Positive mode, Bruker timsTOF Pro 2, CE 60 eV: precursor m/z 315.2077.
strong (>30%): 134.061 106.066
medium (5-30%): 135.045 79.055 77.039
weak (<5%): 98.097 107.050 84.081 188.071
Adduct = [M+H]+
Formula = C19H26N2O2
Smiles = Cc1cc(C(=O)N2CCCC(C)C2)ccc1NC(=O)C1CCC1
